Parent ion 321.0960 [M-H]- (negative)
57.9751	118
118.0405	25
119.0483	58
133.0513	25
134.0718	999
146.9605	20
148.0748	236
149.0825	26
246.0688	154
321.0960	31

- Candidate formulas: C13H18N6S2 (-0.5 ppm), C18H12F2N4 (+0.8 ppm), C15H21F3S2 (-1.2 ppm), C20H18O2S (+1.6 ppm), C10H22ClF2N2O3P (+2.5 ppm); 32 CHNOPSFCl formulas within 5 ppm
- Chemical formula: C13H18N6S2
- Fragmentation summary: 246.0688 C10H10N6S-
- Propose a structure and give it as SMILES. c1c(-c2nn3c(CSCCC)nnc3s2)n[nH]c1C(C)C
- Which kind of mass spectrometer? Orbitrap ID-X
- CE: NCE 45%
